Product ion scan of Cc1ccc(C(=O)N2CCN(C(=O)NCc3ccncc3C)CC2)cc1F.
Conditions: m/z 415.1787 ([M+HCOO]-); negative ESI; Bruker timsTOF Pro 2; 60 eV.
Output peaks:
- TALL (above 30% of base peak): 109.0460 [C7H6F-]
- MEDIUM (5-30%): 89.0394 [C7H5-] 92.0505 [C6H6N-] 152.0520 [C8H7FNO-] 221.1105 [C12H14FN2O-]
- SHORT (below 5%): 111.0570 134.0410 [C8H5FN-] 221.1038
CCS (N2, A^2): 276.1
